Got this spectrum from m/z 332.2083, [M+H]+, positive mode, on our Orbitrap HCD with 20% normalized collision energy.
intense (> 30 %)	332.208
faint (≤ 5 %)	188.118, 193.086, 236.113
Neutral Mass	331.2008
Candidate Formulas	C17H25N5O2 (+0.6 ppm), C12H26ClN9 (+3.2 ppm), C15H30N3O3P (-4.4 ppm); 11 CHNOPSFCl formulas within 5 ppm
Formula	C17H25N5O2
Groups	imidazole, pyrimidine
Smiles	CC1CCC(N2CCCn3c2nc2c3c(=O)n(C)c(=O)n2C)CC1
